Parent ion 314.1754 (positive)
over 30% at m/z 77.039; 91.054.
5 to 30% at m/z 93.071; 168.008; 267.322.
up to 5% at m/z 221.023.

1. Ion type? [M+H]+
2. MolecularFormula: C19H23NO3
3. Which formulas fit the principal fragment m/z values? 93.071 C7H9+, 91.054 C7H7+, 77.039 C6H5+
4. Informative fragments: 91.054 = benzyl/tropylium, 77.039 = phenyl
5. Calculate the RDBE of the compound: 9
6. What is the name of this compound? 2-phenoxy-N-({4-[(propan-2-yloxy)methyl]phenyl}methyl)acetamide
7. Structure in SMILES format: CC(C)OCc1ccc(CNC(=O)COc2ccccc2)cc1
8. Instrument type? Bruker timsTOF Pro 2
9. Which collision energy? 60 eV
10. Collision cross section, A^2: 183.9
